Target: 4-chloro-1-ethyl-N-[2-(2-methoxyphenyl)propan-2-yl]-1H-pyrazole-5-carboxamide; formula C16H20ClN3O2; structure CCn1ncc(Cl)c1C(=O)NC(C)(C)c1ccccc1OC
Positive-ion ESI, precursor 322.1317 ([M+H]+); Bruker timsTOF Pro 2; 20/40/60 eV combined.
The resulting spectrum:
strong (>30%): 128.9855 174.0432
medium (5-30%): 72.9840 91.0547 121.0652 146.0119 149.0967 322.1317
weak (<5%): 103.0061
Ion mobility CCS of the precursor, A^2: 174.5
